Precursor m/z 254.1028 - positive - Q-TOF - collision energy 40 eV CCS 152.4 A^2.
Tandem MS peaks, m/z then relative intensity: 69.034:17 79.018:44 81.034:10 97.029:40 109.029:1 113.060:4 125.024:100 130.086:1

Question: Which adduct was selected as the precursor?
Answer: [M+H]+
Question: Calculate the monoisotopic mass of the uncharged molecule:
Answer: 253.0950
Question: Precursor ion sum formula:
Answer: C12H16NO5+
Question: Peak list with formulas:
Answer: 125.024 C6H5O3+; 97.029 C5H5O2+; 81.034 C5H5O+; 79.018 C5H3O+; 69.034 C4H5O+
Question: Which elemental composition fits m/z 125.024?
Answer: C6H5O3+
Question: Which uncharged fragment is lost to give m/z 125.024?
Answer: C6H11NO2
Question: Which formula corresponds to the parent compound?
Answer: C12H15NO5
Question: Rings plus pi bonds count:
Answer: 6
Question: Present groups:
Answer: carboxylic acid; amide; furan
Question: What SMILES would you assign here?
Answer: c1(CNC(=O)CC2CCOC2)ccc(C(=O)O)o1
